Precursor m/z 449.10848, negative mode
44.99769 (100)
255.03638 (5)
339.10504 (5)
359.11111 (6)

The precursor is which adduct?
[M+HCOO]-
How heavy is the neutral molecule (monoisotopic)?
404.1096
Provide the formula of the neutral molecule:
C19H15F3N4O3
Which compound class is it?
Diazanaphthalenes / Naphthyridines
What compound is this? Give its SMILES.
NC1CCN(c2nc3c(cc2F)c(=O)c(C(=O)O)cn3-c2ccc(F)cc2F)C1
Name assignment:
Tosufloxacin
Instrument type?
Orbitrap ID-X
Energy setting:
NCE 20%
